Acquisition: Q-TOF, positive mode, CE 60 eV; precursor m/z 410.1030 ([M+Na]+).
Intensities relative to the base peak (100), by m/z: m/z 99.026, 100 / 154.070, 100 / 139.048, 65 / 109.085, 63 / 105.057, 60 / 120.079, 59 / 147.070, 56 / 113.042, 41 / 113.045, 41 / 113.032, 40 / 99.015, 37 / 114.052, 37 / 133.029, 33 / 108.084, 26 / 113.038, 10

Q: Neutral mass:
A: 387.1140
Q: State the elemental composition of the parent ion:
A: C20H21NNaO5S+
Q: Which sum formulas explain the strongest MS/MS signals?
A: 120.079 C6H11NNa+; 105.057 C7H7N+; 99.026 C5H7S+
Q: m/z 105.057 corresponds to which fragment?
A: C7H7N+
Q: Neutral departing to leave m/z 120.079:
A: C14H10O5S
Q: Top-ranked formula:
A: C20H21NO5S
Q: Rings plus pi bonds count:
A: 11
Q: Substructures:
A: carboxylic acid, amide, methoxy, benzene ring, thiophene
Q: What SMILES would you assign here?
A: COc1cc2c(cc1OC)C(c1cccs1)N(C(=O)C1CC1C(=O)O)CC2
